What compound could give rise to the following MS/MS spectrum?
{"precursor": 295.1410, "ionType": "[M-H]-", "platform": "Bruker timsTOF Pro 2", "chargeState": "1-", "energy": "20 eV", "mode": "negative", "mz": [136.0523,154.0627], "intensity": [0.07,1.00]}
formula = C13H20N4O4
smiles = CCOc1cc(C(=O)NCCC(=O)N2CCOCC2)n[nH]1
